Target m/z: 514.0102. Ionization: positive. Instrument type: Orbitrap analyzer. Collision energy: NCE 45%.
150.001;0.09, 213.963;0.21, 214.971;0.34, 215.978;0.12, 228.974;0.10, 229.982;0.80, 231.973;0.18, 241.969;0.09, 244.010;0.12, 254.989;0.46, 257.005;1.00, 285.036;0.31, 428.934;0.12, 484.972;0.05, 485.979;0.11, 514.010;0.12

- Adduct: [M]+
- Which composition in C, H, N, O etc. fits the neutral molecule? C18H18N4O6S4
- Connectivity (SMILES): CCn1c(=NN=c2sc3cc(S(=O)(=O)O)ccc3n2CC)sc2cc(S(=O)(=O)O)ccc21
- Identity: ABTS
